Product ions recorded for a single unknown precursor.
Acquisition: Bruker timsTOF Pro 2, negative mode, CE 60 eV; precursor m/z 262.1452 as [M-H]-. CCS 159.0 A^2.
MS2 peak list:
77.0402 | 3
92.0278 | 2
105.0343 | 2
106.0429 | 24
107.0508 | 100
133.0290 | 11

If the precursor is [M-H]-, then M = 262.1452 + 1.0073 = 263.1525 Da.
8 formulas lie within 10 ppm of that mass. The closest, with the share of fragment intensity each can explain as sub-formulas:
C15H21NO3 +1.3 ppm, 100%
C9H22N5O2P +5.2 ppm, 100%
C8H18FN7O2 +7.1 ppm, 99%
C13H18FN5 -8.2 ppm, 91%
Coverage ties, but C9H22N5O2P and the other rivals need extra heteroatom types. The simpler C15H21NO3 is right (+1.3 ppm; RDBE 6).
Consistent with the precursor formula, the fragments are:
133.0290 C8H5O2-, loss of C7H15NO
107.0508 C7H7O-, loss of C8H13NO2
106.0429 C7H6O-, loss of C8H14NO2
77.0402 C6H5-, loss of C9H15NO3
Annotated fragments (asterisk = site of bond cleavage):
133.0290 *C(=O)Cc1ccccc1O
107.0508 *Cc1ccccc1O
106.0429 *Cc1ccccc1O
77.0402 *c1ccccc1*
It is N-[(1-hydroxycyclohexyl)methyl]-2-(2-hydroxyphenyl)acetamide, C15H21NO3; SMILES string O=C(Cc1ccccc1O)NCC1(O)CCCCC1.
